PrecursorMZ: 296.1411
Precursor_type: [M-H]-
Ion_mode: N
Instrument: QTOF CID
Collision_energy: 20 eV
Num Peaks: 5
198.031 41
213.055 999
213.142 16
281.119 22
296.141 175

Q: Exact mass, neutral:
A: 297.1477
Q: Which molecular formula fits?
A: C17H19N3O2
Q: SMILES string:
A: COc1ccc(-c2nc(C#N)c(NC3CCCCC3)o2)cc1
